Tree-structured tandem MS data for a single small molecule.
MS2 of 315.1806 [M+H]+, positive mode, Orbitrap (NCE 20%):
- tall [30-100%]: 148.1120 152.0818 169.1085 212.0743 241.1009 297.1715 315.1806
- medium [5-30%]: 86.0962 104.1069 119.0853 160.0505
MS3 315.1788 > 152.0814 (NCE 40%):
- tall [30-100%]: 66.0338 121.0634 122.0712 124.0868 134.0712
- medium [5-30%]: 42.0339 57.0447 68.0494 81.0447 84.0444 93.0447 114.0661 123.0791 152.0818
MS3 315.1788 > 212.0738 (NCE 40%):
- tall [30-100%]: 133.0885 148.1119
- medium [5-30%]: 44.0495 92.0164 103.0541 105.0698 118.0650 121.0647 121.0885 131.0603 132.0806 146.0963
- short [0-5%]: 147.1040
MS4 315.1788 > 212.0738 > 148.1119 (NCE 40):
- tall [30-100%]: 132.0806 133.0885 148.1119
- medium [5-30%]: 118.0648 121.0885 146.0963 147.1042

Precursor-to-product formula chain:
C17H23N4O2+ -(C10H13NO)-> C7H10N3O+
Neutral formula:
C17H22N4O2
What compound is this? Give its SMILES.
Cc1nc(C2COCC2NC(=O)Cc2ccc(C)c(C)c2)n[nH]1
Any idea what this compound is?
rac-2-(3,4-dimethylphenyl)-N-[(3R,4R)-4-(5-methyl-1H-1,2,4-triazol-3-yl)oxolan-3-yl]acetamide
